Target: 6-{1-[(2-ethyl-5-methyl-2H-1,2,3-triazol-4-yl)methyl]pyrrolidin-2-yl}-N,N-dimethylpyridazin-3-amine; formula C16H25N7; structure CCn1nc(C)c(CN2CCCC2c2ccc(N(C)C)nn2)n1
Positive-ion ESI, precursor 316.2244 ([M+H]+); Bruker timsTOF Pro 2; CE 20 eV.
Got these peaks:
MZ	I
124.0876	23.7
153.1141	3.0
164.1189	42.4
176.1189	14.3
178.1348	3.4
193.1456	37.3
247.1674	8.9
316.2252	100.0
